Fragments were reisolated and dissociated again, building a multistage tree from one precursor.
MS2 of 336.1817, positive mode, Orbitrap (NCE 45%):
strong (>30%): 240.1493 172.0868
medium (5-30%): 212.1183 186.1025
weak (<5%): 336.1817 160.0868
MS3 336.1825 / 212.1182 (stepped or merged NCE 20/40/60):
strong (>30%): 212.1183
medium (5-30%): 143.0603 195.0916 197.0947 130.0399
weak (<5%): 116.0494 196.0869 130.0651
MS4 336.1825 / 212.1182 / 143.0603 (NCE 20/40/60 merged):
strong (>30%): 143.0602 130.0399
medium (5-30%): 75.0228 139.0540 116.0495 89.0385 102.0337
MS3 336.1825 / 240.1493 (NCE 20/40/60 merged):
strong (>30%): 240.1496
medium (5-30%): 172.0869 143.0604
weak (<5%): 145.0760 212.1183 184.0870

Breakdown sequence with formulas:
C19H22N5O+, minus C6H8N2O gives C13H14N3+, minus C4H7N gives C9H7N2+
C19H22N5O+, minus C4H4N2O gives C15H18N3+
What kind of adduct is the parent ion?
[M+H]+
Molecular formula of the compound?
C19H21N5O
Resolved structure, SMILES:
Cc1nnc(N2CCC(COc3cnccn3)CC2)c2ccccc12
Annotated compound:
1-methyl-4-{4-[(pyrazin-2-yloxy)methyl]piperidin-1-yl}phthalazine
